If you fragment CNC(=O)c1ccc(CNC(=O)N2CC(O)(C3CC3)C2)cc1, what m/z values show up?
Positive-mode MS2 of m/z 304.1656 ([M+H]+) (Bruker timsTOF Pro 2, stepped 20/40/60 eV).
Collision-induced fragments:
strong (>30%): 96.0808 [C6H10N+] 120.0812 [C8H10N+] 148.0760 [C9H10NO+]
medium (5-30%): 77.0385 [C6H5+] 79.0540 [C6H7+] 80.0495 [C5H6N+] 81.0572 [C5H7N+] 90.0464 [C7H6+] 91.0541 [C7H7+] 114.0914 [C6H12NO+] 191.0818 [C10H11N2O2+] 286.1551 [C16H20N3O2+]
Ion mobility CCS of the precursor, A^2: 181.0
